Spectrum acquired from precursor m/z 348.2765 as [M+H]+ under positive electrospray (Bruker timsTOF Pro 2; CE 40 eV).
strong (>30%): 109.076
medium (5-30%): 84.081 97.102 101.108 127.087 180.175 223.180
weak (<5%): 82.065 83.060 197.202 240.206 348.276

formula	C19H33N5O
smiles	CC1CCC(N2CCC(NC(=O)NC(C)c3cnn(C)c3)CC2)CC1
